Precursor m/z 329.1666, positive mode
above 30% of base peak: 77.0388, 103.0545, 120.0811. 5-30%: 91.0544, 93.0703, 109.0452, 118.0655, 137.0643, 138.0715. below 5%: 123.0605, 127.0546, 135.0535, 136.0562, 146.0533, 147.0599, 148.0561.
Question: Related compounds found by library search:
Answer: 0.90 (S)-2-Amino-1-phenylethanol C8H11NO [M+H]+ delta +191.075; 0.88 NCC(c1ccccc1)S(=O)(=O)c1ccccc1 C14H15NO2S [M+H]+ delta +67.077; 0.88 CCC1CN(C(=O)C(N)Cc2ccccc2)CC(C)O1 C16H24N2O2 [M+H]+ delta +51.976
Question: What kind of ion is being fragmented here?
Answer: [M+H]+
Question: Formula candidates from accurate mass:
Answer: C10H23F2N6O2P (+1.5 ppm), C19H21FN2O2 (+1.9 ppm), C13H26ClFN2O4 (+8.6 ppm), C17H20F4N2 (+9.3 ppm); 43 CHNOPSFCl formulas within 10 ppm
Question: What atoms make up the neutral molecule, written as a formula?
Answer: C19H21FN2O2
Question: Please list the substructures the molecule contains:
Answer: amide; primary amine; benzene ring; morpholine; aryl fluoride
Question: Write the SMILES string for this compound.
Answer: NC(Cc1ccccc1)C(=O)N1CCOC(c2cccc(F)c2)C1
Question: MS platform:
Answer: Bruker timsTOF Pro 2
Question: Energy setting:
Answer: 60 eV
Question: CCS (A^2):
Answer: 184.3
